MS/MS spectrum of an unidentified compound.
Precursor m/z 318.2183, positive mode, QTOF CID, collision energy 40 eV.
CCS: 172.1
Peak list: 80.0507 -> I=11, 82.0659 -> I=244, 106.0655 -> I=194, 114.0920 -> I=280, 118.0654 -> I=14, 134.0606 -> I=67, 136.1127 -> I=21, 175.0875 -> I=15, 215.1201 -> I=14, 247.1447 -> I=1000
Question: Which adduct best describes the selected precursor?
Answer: [M+H]+
Question: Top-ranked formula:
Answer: C18H27N3O2
Question: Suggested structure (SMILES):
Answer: COC1CC(CN2CCCC2)N(C(=O)CCc2ccncc2)C1
Question: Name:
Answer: 1-[(2S,4S)-4-methoxy-2-[(pyrrolidin-1-yl)methyl]pyrrolidin-1-yl]-3-(pyridin-4-yl)propan-1-one
